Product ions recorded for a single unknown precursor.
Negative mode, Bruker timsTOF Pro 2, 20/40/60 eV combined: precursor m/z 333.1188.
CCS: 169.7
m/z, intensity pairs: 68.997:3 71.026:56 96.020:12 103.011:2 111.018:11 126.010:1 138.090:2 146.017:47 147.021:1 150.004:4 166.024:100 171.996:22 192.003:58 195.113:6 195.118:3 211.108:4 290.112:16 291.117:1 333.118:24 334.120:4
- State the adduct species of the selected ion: [M-H]-
- Which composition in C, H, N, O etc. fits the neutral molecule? C13H17F3N4O3
- Resolved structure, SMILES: c1(C(F)(F)F)noc(CNC(=O)NC2CCC3(CC2)COC3)n1
- Annotated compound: 3-{2-oxaspiro[3.5]nonan-7-yl}-1-{[3-(trifluoromethyl)-1,2,4-oxadiazol-5-yl]methyl}urea
